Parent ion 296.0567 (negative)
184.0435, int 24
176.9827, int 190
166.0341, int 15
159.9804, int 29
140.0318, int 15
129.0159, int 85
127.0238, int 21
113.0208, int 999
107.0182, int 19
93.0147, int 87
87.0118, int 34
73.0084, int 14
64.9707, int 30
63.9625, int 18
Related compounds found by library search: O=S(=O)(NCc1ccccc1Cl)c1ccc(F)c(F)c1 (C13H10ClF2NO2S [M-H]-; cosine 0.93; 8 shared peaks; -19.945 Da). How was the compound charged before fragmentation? [M-H]-. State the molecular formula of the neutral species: C14H13F2NO2S. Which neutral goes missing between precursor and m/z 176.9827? C8H9N. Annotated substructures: sulfonamide; benzene ring; aryl fluoride. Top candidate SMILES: c1(F)ccc(S(=O)(=O)NCc2ccc(C)cc2)cc1F. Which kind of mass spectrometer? Bruker timsTOF Pro 2. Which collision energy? 40 eV. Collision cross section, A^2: 164.8.
